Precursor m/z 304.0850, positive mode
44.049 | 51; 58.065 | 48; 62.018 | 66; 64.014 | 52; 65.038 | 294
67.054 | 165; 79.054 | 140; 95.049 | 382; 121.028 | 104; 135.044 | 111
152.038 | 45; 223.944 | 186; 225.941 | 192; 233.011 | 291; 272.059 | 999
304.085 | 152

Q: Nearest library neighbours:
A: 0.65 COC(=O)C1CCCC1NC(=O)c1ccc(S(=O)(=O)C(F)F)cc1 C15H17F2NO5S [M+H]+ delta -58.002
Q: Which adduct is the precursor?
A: [M+H]+
Q: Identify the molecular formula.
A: C12H17NO6S
Q: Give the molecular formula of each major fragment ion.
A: 272.059 C11H14NO5S+; 135.044 C8H7O2+; 121.028 C7H5O2+; 95.049 C6H7O+; 79.054 C6H7+
Q: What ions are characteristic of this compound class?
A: 135.044 = methylenedioxybenzyl or methoxybenzoyl
Q: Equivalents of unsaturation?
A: 5
Q: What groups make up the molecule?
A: carboxylic acid, methoxy, sulfonamide, benzene ring
Q: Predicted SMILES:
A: COCCN(C)S(=O)(=O)c1ccc(C(=O)O)cc1OC
Q: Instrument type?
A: Orbitrap ID-X
Q: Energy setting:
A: NCE 15/20/60 merged
